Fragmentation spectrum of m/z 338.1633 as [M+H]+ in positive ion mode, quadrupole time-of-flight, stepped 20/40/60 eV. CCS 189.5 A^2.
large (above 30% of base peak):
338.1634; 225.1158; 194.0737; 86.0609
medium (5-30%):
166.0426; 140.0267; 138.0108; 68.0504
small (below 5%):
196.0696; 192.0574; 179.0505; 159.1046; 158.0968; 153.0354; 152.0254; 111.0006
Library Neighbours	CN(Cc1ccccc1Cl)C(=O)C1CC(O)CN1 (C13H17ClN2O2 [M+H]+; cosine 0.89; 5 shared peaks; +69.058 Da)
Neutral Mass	337.1557
Formula	C17H24ClN3O2
Smiles	CN(C(=O)C1CC(O)CN1)C1CCN(c2ccc(Cl)cc2)CC1
